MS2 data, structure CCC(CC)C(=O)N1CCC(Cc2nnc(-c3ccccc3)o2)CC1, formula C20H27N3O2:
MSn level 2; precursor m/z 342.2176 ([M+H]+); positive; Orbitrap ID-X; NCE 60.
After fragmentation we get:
41.0383[0.11]
43.0540[0.23]
71.0850[0.37]
80.0489[0.09]
82.0646[1.00]
105.0330[0.20]
122.0596[0.02]
173.0708[0.04]
199.0862[0.03]
201.1019[0.04]
227.1177[0.19]
244.1442[0.09]
